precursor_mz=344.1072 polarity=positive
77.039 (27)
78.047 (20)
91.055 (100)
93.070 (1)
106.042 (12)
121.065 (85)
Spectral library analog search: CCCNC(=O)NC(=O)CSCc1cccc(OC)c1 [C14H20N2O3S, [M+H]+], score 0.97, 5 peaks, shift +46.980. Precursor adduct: [M+H]+. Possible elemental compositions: C17H15ClFN5 (-0.2 ppm), C17H17N3O3S (+2.5 ppm), C11H19F2N3O5S (-4.2 ppm), C17H17F4NS (-5.4 ppm), C12H21ClF2N3O2P (-8.4 ppm); 77 CHNOPSFCl formulas within 10 ppm. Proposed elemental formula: C17H17N3O3S. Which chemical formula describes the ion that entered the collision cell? C17H18N3O3S+. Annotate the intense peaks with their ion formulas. 121.065 C8H9O+; 91.055 C7H7+; 78.047 C6H6+; 77.039 C6H5+. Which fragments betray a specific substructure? 91.055 = benzyl/tropylium, 77.039 = phenyl. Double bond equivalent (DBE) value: 11. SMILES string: O=S(C)(=O)c1ccc2ncnc(NCc3cccc(OC)c3)c2c1. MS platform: Bruker timsTOF Pro 2. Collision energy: 60 eV. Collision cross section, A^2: 184.7.
